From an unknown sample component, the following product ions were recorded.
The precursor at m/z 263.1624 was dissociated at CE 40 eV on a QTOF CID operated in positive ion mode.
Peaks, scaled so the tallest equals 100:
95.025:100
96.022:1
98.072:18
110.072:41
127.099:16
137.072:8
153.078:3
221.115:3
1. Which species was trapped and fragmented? [M+H]+
2. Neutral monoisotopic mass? 262.1542
3. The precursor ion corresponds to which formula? C12H19N6O+
4. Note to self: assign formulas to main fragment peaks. 137.072 C7H9N2O+, 127.099 C5H11N4+, 110.072 C5H8N3+, 98.072 C4H8N3+, 95.025 C4H3N2O+
5. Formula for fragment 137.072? C7H9N2O+
6. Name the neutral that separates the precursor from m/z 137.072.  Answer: C5H10N4
7. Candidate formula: C12H18N6O
8. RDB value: 7
9. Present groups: amide, pyrazole
10. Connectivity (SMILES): Cc1nnc(CNC(=O)c2ccnn2C(C)C)n1C
